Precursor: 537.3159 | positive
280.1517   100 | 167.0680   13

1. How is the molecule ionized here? [2M+Na]+
2. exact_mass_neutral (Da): 257.1627
3. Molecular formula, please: C13H23NO4
4. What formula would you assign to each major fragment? 280.1517 C13H23NNaO4+
5. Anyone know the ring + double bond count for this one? 3
6. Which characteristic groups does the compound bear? carboxylic acid; amide
7. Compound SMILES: CC(C)(C)C(NC(=O)COC1CCCC1)C(=O)O
8. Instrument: Bruker timsTOF Pro 2
9. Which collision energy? 20/40/60 eV combined
10. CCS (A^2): 242.2
